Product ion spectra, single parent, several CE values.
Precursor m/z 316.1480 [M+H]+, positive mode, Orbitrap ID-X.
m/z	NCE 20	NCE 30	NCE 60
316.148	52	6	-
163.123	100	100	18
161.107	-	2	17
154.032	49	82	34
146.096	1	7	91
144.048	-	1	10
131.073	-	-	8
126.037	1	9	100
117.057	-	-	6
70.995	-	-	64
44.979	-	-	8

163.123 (C10H15N2+) is most intense at low collision energy but is overtaken by 126.037 (C6H8NS+) at high collision energy.
What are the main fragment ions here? 163.123 C10H15N2+; 161.107 C10H13N2+; 154.032 C7H8NOS+; 146.096 C10H12N+; 126.037 C6H8NS+. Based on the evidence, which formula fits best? C17H21N3OS. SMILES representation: CCc1nc(CC(=O)N2CCC(c3ccccn3)CC2)cs1.
